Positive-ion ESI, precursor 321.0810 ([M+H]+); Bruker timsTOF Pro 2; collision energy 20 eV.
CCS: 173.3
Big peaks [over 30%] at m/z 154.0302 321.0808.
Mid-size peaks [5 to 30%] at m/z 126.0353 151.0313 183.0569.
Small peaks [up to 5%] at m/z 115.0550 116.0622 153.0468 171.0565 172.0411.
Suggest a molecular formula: C16H14ClFN2O2. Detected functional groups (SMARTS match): amide; methoxy; benzene ring; pyridine; aryl fluoride; aryl chloride. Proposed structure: COc1cnc(C(=O)N2CC(c3cccc(Cl)c3)C2)c(F)c1.
